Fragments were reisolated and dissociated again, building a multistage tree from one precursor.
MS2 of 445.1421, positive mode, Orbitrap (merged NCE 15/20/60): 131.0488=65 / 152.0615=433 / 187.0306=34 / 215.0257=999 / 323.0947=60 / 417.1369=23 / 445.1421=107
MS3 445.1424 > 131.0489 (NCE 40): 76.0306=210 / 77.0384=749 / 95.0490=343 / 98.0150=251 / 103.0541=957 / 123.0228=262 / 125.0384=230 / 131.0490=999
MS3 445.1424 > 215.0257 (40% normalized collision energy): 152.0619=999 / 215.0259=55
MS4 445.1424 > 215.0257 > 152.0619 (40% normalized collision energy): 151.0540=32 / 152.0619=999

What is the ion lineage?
C25H22ClN4O2+ -(C16H15ClN4O)-> C9H7O+
C25H22ClN4O2+ -(C12H14N4O)-> C13H8ClO+ -(CClO)-> C12H8+
Adduct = [M+H]+
Formula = C25H21ClN4O2
Smiles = O=C(c1ccc(-c2cccc(Cl)c2)cc1)N1CC(n2cc(COc3ccccc3)nn2)C1
